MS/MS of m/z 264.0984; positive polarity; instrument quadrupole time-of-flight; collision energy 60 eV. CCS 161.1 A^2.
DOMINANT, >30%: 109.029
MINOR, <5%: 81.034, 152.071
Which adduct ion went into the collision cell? [M+H]+
Based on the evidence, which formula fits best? C12H13N3O4
Key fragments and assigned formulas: 109.029 C6H5O2+
Structure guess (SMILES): c1c(C(=O)O)ncn1CCNC(=O)c1cc(C)co1
